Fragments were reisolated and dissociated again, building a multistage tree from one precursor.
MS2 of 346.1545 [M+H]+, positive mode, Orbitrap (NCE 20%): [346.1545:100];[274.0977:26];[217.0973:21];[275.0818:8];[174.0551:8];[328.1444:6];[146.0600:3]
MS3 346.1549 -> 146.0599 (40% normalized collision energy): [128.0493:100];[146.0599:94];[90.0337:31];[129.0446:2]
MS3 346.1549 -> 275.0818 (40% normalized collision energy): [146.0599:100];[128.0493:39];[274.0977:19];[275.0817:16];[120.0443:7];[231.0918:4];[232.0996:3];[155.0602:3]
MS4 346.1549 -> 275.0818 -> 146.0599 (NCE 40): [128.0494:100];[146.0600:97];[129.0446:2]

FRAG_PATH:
C21H20N3O2+ -(C12H12N2O)-> C9H8NO+
C21H20N3O2+ -(C4H9N)-> C17H11N2O2+ -(C8H3NO)-> C9H8NO+
What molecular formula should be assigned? C21H19N3O2. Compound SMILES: CCC1COC(c2ccccc2NC(=O)c2ccc3ccccc3n2)=N1.
